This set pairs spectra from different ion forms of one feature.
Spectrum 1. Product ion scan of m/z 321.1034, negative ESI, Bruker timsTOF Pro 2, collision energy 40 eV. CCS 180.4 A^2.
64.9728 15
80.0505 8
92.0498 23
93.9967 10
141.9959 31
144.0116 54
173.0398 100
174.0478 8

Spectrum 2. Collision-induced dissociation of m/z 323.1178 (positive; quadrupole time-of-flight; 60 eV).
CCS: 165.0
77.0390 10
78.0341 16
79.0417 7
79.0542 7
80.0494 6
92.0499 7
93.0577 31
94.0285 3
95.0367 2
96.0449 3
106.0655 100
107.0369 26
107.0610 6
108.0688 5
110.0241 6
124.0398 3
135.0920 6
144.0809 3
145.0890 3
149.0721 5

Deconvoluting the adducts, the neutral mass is 322.1107 from 321.1034 as [M-H]-, 322.1105 from 323.1178 as [M+H]+.
Formula: C14H18N4O3S
Fragments: from the [M-H]- precursor, 144.0116 C5H6NO2S-, 141.9959 C5H4NO2S-, 93.9967 CH4NO2S-, 92.0498 C6H6N-, 80.0505 C5H6N-
Smiles: CNS(=O)(=O)c1cc(C(=O)NCCc2cccnc2)n(C)c1
